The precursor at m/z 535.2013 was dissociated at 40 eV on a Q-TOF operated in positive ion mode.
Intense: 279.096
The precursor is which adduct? [2M+Na]+. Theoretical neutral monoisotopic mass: 256.1059. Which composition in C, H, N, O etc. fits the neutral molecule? C11H16N2O5.
